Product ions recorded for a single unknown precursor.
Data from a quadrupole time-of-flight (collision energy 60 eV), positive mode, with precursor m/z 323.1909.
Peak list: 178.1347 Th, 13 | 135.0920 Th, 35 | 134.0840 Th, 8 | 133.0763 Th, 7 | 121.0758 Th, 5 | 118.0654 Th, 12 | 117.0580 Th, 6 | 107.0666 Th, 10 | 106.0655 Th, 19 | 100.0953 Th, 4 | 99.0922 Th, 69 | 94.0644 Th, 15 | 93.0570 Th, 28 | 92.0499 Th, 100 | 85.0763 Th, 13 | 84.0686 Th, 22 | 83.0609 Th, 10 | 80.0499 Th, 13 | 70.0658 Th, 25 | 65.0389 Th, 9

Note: [M+H]+ assumed; M = 323.1909 - 1.0073 = 322.1836 Da.
Taking C16H26N4OS from the 24 candidates at 10 ppm (+2.8 ppm error, RDBE 6).
MS2 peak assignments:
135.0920 C8H11N2+, loss of C8H16N2OS
99.0922 C5H11N2+, loss of C11H16N2OS
92.0499 C6H6N+, loss of C10H21N3OS
84.0686 C4H8N2+, loss of C12H19N2OS
70.0658 C4H8N+, loss of C12H19N3OS
Structural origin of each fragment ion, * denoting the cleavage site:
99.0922 *CN1CCN(*)CC1
92.0499 *Cc1ccccn1
84.0686 *N1CCN(*)CC1
70.0658 *CC(CC)N*
Spectrum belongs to N-[1-(methylsulfanyl)butan-2-yl]-4-[(pyridin-2-yl)methyl]piperazine-1-carboxamide (C16H26N4OS); structure given as CCC(CSC)NC(=O)N1CCN(Cc2ccccn2)CC1.
